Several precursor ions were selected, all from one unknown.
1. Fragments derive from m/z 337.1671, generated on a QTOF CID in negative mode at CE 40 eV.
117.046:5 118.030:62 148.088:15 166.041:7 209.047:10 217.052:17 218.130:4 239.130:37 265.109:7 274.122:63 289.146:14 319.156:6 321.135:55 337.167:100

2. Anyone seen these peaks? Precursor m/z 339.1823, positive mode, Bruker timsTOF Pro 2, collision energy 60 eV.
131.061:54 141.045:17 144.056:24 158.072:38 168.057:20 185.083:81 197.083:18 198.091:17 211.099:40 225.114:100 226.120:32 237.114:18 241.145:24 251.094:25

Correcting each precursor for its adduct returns 338.1744 from 337.1671 as [M-H]-; 338.1750 from 339.1823 as [M+H]+.
1. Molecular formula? C19H22N4O2
2. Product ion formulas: from the [M+H]+ precursor, 251.094 C14H11N4O+, 225.114 C13H13N4+, 211.099 C12H11N4+, 185.083 C10H9N4+, 158.072 C9H8N3+
3. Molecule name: N-[3-tert-butyl-1-(4-cyanophenyl)-1H-pyrazol-5-yl]oxolane-3-carboxamide
4. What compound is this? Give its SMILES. CC(C)(C)c1cc(NC(=O)C2CCOC2)n(-c2ccc(C#N)cc2)n1
